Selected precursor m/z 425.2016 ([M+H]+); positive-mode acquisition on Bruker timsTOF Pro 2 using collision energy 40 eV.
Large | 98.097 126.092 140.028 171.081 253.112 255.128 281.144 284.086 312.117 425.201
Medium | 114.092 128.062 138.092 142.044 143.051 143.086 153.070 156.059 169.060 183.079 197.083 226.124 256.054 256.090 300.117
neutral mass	424.1933
fragments	312.117 C17H18N3OS+; 284.086 C15H14N3OS+; 281.144 C13H21N4OS+; 171.081 C12H11O+; 140.028 C5H6N3S+
formula	C23H28N4O2S
groups	lactam, thioether, benzene ring
smiles	CCn1c(CN2CCCCCC2=O)nnc1SCCOc1ccc2ccccc2c1
name	1-[(4-ethyl-5-{[2-(naphthalen-2-yloxy)ethyl]sulfanyl}-4H-1,2,4-triazol-3-yl)methyl]azepan-2-one
